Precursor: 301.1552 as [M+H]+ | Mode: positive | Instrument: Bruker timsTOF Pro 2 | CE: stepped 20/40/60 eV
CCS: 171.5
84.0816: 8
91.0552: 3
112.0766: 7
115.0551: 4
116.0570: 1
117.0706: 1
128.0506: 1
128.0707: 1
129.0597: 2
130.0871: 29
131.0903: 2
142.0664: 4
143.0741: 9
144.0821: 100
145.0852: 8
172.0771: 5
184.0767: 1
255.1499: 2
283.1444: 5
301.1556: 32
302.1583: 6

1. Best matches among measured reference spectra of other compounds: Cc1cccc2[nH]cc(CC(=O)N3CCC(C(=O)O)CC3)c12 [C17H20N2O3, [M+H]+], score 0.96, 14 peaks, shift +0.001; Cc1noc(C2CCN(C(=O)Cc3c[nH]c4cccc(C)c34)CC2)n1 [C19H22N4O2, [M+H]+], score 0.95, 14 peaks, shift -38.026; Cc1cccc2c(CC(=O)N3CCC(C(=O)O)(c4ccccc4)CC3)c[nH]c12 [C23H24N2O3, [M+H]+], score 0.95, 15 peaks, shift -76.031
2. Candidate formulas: C17H20N2O3 (+1.8 ppm), C9H24N4O5S (+3.9 ppm), C11H21N6O2P (+5.2 ppm), C10H25FN4OS2 (+8.5 ppm), C11H25ClN2O5 (+9.1 ppm); 33 CHNOPSFCl formulas within 10 ppm
3. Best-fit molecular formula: C17H20N2O3
4. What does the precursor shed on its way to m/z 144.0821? C7H11NO3
5. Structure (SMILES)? Cc1ccc2c(CC(=O)N3CCCC(C(=O)O)C3)c[nH]c2c1
6. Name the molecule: 1-[2-(6-methyl-1H-indol-3-yl)acetyl]piperidine-3-carboxylic acid
